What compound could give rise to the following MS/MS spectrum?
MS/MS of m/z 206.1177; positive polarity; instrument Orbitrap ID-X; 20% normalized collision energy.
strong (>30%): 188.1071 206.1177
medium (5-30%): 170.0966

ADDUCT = [M+H]+
NEUTRAL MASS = 205.1103
PRECURSOR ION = C12H16NO2+
NEUTRAL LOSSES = H2O (water) to 188.1071, H4O2 (two waters) to 170.0966
FORMULA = C12H15NO2
RDBE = 6
SMILES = Cc1ccc(N2CCCC2)c(C(=O)O)c1
